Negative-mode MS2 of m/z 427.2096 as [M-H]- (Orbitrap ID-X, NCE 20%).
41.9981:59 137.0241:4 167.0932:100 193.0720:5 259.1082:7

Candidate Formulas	C21H28N6O4 (-0.8 ppm), C17H32F3N4O3P (+1.1 ppm), C20H38ClFO4S (+1.3 ppm), C18H37FN2O4S2 (-2.3 ppm), C10H29F4N10O2P (+4.7 ppm); 60 CHNOPSFCl formulas within 5 ppm
Formula	C21H28N6O4
Diagnostic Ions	41.9981 = cyanate
Groups	amide, urea, benzene ring, pyrazole
Smiles	CNC(=O)Cn1nc(NC(=O)NC(C)c2ccc(OCC(=O)NC3CC3)cc2)cc1C
